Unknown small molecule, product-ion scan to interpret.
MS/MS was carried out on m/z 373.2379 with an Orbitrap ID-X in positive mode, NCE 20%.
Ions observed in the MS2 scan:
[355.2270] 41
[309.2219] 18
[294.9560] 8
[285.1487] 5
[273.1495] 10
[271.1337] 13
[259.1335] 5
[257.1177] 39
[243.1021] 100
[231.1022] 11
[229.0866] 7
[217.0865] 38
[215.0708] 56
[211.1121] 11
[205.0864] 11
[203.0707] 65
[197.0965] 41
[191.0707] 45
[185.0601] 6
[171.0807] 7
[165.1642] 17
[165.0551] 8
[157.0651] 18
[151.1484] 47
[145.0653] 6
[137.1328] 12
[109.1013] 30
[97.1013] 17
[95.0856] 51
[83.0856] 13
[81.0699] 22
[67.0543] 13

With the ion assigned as [M+H-H2O]+, the free molecule has mass 373.2379 + 17.0033 = 390.2412.
Searched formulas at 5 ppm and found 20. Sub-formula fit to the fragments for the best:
C23H34O5 +1.4 ppm, 99%
C21H36F2O2S +2.0 ppm, 85%
C13H32F2N6O5 +2.5 ppm, 41%
C18H35ClN4O3 +3.6 ppm, 85%
C21H31FN4O2 -4.9 ppm, 41%
Since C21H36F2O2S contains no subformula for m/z 309.2219, and C23H34O5 yields C22H29O+, the latter is preferred.
Best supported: C23H34O5, mass error +1.4 ppm, RDBE 7.
Main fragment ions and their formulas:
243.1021 C15H15O3+, loss of C8H18O
215.0708 C13H11O3+, loss of C10H22O
203.0707 C12H11O3+, loss of C11H22O
151.1484 C11H19+, loss of C12H14O4
95.0856 C7H11+, loss of C16H22O4
Here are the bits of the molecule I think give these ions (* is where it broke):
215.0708 *CC1Cc2c(cccc2OCC(=O)O)CC1*
203.0707 *C1Cc2cccc(OCC(=O)O)c2CC1*
95.0856 *CC(*)CCCCC
Our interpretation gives Treprostinil (C23H34O5): CCCCCC(O)CCC1C(O)CC2Cc3c(cccc3OCC(=O)O)CC21
